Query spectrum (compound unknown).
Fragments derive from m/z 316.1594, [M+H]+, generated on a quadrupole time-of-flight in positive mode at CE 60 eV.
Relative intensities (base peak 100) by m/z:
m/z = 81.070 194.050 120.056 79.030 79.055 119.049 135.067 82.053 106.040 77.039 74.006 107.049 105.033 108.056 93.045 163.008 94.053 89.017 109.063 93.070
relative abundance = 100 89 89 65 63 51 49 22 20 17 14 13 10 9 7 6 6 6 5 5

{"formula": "C16H21N5S", "smiles": "C1CC=CCCCC1CSc1nnc(-c2cnccn2)n1C"}
